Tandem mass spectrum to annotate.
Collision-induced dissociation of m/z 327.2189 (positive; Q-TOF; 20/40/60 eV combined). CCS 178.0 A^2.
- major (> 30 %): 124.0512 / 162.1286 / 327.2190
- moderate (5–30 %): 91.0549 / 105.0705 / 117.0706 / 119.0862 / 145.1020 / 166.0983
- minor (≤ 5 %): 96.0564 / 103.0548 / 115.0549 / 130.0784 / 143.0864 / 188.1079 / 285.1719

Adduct [M+H]+ -> M = 327.2189 - 1.0073 = 326.2116 Da
Against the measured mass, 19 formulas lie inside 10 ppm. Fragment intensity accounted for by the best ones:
C16H27FN4O2 -0.6 ppm, 95%
C17H31N2O2P -2.1 ppm, 46%
C19H26N4O +2.9 ppm, 100%
C16H30N4OS -7.4 ppm, 95%
C12H23FN10 +7.7 ppm, 51%
Selected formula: C19H26N4O (error +2.9 ppm, RDBE 9).
Observed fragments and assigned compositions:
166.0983 C8H12N3O+, loss of C11H15N
162.1286 C11H16N+, loss of C8H11N3O
145.1020 C11H13+, loss of C8H14N4O
124.0512 C5H6N3O+, loss of C14H21N
119.0862 C9H11+, loss of C10H16N4O
117.0706 C9H9+, loss of C10H18N4O
91.0549 C7H7+, loss of C12H20N4O; benzyl/tropylium
Fragment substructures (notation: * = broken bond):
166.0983 *C(=O)Nc1cc(C)n(C(C)C)n1
162.1286 *N1CCCc2ccccc2CC1
145.1020 *CCCc1ccccc1CC*
124.0512 *C(=O)Nc1cc(C)n(*)n1
Result: N-[5-methyl-1-(propan-2-yl)-1H-pyrazol-3-yl]-1,2,3,4,5,6-hexahydro-3-benzazocine-3-carboxamide | C19H26N4O | Cc1cc(NC(=O)N2CCCc3ccccc3CC2)nn1C(C)C
